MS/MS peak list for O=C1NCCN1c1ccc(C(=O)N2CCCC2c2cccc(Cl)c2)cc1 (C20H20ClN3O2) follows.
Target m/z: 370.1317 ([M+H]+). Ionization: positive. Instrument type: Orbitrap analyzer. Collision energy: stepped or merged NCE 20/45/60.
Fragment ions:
91.0543:2[C7H7+] 105.0574:7[C7H7N+] 118.0652:3[C8H8N+] 125.0154:3[C7H6Cl+] 129.0700:7[C10H9+] 130.0778:13[C10H10+] 161.0712:7[C9H9N2O+] 163.0867:4[C9H11N2O+] 165.0467:8[C10H10Cl+] 189.0660:100[C10H9N2O2+] 370.1315:28[C20H21ClN3O2+]
